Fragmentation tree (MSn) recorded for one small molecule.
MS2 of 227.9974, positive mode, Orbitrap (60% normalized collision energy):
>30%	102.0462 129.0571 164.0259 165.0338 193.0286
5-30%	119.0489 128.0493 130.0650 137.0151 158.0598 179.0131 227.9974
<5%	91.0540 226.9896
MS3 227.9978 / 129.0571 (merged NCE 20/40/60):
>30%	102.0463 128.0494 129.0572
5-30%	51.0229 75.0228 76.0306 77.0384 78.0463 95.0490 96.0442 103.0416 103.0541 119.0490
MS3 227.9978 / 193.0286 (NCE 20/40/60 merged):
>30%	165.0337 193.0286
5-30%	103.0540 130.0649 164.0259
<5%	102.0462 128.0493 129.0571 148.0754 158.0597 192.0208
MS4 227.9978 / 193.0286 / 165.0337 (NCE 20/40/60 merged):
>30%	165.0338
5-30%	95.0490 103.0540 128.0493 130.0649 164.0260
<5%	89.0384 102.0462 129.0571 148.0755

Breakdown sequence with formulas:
C10H8Cl2NO+, minus CHCl2O gives C9H7N+
C10H8Cl2NO+, minus Cl gives C10H8ClNO+, minus CO gives C9H8ClN+
- Precursor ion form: [M+H]+
- What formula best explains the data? C10H7Cl2NO
- What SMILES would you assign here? Cc1ccc2c(Cl)cc(Cl)c(O)c2n1
- Compound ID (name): Chlorquinaldol
